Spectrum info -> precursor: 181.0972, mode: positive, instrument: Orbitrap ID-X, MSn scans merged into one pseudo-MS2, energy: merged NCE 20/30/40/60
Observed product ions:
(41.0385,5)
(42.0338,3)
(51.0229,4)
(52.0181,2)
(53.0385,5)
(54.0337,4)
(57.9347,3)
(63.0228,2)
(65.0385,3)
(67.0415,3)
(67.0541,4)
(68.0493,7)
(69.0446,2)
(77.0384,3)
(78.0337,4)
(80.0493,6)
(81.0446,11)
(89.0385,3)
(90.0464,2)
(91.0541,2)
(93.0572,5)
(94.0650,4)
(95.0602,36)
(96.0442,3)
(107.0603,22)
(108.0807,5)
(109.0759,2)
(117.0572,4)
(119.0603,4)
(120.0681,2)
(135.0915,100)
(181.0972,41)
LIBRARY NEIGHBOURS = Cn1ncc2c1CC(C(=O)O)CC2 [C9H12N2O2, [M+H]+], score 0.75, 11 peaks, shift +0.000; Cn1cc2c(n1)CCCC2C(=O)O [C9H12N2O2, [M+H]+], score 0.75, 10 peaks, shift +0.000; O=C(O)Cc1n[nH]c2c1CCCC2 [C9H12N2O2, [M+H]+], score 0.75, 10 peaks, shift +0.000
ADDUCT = [M+H]+
FORMULA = C9H12N2O2
SMILES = CC(C(=O)O)n1ccc(C2CC2)n1
NAME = 2-(3-cyclopropyl-1H-pyrazol-1-yl)propanoic acid
